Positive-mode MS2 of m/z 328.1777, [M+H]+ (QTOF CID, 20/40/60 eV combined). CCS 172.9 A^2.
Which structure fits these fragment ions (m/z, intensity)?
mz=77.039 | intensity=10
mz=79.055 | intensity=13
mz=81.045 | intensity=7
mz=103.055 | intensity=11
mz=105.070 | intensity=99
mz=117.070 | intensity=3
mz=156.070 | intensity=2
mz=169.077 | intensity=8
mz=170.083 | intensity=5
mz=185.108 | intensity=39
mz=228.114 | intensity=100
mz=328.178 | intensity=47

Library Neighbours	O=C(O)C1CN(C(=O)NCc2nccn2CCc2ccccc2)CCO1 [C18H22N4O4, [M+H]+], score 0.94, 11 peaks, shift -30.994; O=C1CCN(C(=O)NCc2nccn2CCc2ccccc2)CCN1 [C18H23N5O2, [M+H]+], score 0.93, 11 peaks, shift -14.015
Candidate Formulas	C17H21N5O2 (+2.7 ppm), C13H26FNO7 (+3.3 ppm), C9H25N7O4S (+4.7 ppm), C13H27ClFN3O3 (-6.3 ppm), C14H27F2NO3S (+7.5 ppm); 30 CHNOPSFCl formulas within 10 ppm
Formula	C17H21N5O2
Diagnostic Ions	77.039 = phenyl
Rdbe	10
Smiles	O=C1CN(C(=O)NCc2nccn2CCc2ccccc2)CCN1
Name	3-oxo-N-{[1-(2-phenylethyl)-1H-imidazol-2-yl]methyl}piperazine-1-carboxamide
